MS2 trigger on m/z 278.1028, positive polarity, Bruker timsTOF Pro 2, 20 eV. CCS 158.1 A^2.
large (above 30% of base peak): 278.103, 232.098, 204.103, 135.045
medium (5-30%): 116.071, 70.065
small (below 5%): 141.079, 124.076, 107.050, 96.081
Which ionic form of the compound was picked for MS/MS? [M+H]+
Formulas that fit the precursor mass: C6H17ClFN5O4 (+0.8 ppm), C9H18F3NO3S (-1.5 ppm), C14H15NO5 (+1.8 ppm), C12H17F2NO2S (+2.6 ppm), C15H16FNOS (+6.7 ppm); 21 CHNOPSFCl formulas within 10 ppm
Assigned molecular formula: C14H15NO5
Annotate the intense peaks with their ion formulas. 232.098 C13H14NO3+, 204.103 C12H14NO2+, 135.045 C8H7O2+
Characteristic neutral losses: CH2O2 (formic acid (or H2O + CO)) to 232.098
IHD? 8
What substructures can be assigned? carboxylic acid, amide, benzene ring, pyrrolidine
Compound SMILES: O=C(O)C1CCCN1C(=O)C1COc2ccccc2O1
